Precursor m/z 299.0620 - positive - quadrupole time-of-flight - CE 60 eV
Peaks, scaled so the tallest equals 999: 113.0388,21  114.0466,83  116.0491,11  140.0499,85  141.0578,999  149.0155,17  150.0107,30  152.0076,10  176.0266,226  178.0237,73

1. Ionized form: [M+H]+
2. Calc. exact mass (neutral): 298.0543
3. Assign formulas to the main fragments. 176.0266 C10H7ClN+; 141.0578 C10H7N+; 140.0499 C10H6N+
4. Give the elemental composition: C13H15ClN2O2S
5. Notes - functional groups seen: sulfone, secondary amine, benzene ring, pyridine, aryl chloride
6. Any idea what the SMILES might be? CS(=O)(=O)CCNCc1ccc(Cl)c2cccnc12
